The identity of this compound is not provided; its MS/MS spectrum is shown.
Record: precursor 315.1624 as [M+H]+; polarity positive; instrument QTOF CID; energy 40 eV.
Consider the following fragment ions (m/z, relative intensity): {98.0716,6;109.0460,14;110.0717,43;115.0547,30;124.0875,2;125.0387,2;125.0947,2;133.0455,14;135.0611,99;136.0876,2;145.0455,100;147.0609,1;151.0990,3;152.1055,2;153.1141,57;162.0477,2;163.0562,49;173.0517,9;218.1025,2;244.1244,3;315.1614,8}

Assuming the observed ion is [M+H]+, M is 315.1624 - 1.0073 = 314.1551 Da.
34 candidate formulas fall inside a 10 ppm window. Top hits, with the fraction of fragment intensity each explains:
C14H20F2N4O2 -1.0 ppm, 69%
C17H19FN4O +2.7 ppm, 94%
C10H16F2N10 +7.6 ppm, 81%
C14H23FN4OS -8.1 ppm, 70%
Second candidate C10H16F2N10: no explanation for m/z 163.0562. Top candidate C17H19FN4O: C10H8FO+.
Since C17H19FN4O explains more fragment intensity than any rival, it was chosen (+2.7 ppm, RDBE 10).
Subformula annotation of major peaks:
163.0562 C10H8FO+, loss of C7H12N4
145.0455 C10H6F+, loss of C7H14N4O
135.0611 C9H8F+, loss of C8H12N4O
133.0455 C9H6F+, loss of C8H14N4O
115.0547 C9H7+, loss of C8H13FN4O
110.0717 C5H8N3+, loss of C12H12FNO
109.0460 C7H6F+, loss of C10H14N4O; fluorobenzyl
Matched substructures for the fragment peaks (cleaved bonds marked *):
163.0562 *C(=O)C1CC1c1cccc(F)c1
135.0611 *C1CC1c1cccc(F)c1
133.0455 *C1CC1c1cccc(F)c1
115.0547 *c1cccc(C2CC2*)c1
Final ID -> CCc1nnc2n1CCN(C(=O)C1CC1c1cccc(F)c1)C2 | C17H19FN4O
